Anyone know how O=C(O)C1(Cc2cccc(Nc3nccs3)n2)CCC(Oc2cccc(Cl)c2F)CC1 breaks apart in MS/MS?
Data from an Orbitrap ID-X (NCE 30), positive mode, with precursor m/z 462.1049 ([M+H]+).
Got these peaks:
INTENSE (> 30 %): 270.106 [C15H16N3S+]; 416.099 [C21H20ClFN3OS+]; 444.094 [C22H20ClFN3O2S+]
MODERATE (5–30 %): 191.051; 192.059 [C9H10N3S+]; 298.101 [C16H16N3OS+]; 316.111 [C16H18N3O2S+]; 462.104 [C22H22ClFN3O3S+]
